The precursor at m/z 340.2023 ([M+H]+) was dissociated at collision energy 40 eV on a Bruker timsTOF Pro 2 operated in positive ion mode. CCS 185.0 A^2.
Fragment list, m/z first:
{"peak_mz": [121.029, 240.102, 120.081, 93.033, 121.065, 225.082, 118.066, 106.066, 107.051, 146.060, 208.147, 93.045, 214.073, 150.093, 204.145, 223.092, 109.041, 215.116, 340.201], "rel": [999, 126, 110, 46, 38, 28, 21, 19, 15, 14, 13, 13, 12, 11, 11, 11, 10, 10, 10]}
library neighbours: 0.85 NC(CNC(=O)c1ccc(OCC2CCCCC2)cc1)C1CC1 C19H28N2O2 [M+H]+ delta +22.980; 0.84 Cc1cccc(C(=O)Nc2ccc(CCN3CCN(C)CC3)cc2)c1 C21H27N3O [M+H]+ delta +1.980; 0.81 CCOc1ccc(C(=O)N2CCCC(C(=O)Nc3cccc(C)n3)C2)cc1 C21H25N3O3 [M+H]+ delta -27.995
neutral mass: 339.1947
formula: C20H25N3O2
smiles: CN1CCN(CCc2ccc(NC(=O)c3cccc(O)c3)cc2)CC1
name: 3-hydroxy-N-{4-[2-(4-methylpiperazin-1-yl)ethyl]phenyl}benzamide
